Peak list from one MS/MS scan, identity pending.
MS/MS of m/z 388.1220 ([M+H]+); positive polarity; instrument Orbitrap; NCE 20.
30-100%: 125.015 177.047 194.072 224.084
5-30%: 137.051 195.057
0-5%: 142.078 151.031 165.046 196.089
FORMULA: C20H19ClFN3O2
SMILES: Fc1ccc(-c2noc(CNC3(Cc4ccc(Cl)cc4)CCOC3)n2)cc1
